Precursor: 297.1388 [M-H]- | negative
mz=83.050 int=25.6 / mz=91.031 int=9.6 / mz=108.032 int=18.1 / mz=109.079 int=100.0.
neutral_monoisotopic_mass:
298.1463
What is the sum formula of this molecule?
C13H22N4O2S
Annotated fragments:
109.079 C6H9N2-, 108.032 C5H4N2O-, 83.050 C5H7O-
Structure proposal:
CC(C)(C)c1nsc(N2CCC(C(O)C(N)=O)CC2)n1
Instrument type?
Bruker timsTOF Pro 2
CE:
60 eV
CCS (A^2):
179.2
